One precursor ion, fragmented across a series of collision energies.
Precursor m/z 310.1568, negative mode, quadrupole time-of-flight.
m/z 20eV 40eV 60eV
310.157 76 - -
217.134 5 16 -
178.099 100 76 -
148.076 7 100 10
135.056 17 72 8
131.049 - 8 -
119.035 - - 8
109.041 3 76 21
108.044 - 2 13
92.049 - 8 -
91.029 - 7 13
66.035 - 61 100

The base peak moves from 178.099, C9H12N3O-, at the lowest energy to 66.035, C4H4N-, at the highest.
{"adduct": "[M-H]-", "formula": "C18H21N3O2", "smiles": "O=C(CCc1ccccc1)N1CCN(C(=O)c2ccc[nH]2)CC1"}
